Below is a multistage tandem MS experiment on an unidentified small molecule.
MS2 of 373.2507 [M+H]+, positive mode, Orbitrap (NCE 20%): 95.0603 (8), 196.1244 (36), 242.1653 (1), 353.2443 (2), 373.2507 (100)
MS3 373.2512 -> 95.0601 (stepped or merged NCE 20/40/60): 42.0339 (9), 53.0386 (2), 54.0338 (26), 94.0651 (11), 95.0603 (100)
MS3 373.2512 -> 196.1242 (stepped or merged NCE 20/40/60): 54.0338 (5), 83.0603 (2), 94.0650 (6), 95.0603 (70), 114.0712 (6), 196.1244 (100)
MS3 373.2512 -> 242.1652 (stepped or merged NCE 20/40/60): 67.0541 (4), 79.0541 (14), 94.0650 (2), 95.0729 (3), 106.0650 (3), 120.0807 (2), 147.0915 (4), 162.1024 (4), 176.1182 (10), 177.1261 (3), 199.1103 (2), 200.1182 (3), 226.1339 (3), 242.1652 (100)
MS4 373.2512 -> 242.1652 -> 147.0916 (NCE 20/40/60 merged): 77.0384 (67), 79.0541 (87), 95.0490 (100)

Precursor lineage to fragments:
C20H30FN6+ -(C15H23FN4)-> C5H7N2+
C20H30FN6+ -(C10H15N3)-> C10H15FN3+
C20H30FN6+ -(C5H10FN3)-> C15H20N3+ -(C6H9N)-> C9H11N2+
- Deduce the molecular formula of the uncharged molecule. C20H29FN6
- Suggested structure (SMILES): Cc1nc2c(c(N(C)CC3CC(F)CN3Cc3nccn3C)n1)CCCC2
